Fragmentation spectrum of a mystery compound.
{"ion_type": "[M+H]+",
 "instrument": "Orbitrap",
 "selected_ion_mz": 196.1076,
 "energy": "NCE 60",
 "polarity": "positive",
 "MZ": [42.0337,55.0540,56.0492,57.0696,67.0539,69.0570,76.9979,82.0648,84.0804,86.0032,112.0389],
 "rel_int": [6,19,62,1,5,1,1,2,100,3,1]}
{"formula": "C9H13N3O2", "smiles": "O=C(O)c1ccn(C2CCCNC2)n1"}
